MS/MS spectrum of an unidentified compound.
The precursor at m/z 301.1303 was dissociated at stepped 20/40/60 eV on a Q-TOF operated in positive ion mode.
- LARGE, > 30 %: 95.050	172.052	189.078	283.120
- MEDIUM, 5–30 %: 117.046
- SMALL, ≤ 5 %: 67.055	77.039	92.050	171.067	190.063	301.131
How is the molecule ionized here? [M+H]+. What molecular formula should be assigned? C15H16N4O3. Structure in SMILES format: O=C(NC1CCCC1C(=O)O)c1ncn(-c2ccccc2)n1.
